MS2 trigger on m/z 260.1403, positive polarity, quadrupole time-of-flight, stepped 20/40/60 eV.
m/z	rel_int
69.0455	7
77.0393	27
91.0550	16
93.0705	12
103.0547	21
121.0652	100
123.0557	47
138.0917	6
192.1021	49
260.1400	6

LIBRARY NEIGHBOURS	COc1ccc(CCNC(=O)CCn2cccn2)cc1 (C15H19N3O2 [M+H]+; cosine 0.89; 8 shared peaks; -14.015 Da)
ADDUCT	[M+H]+
NEUTRAL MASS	259.1321
CANDIDATE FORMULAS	C9H20F3N3S (+0.1 ppm), C11H18FN3O3 (-0.8 ppm), C14H17N3O2 (+3.7 ppm), C8H19F2N3O4 (-5.2 ppm); 13 CHNOPSFCl formulas within 10 ppm
FORMULA	C14H17N3O2
SMILES	O=C(CCn1cccn1)NCCc1ccc(O)cc1
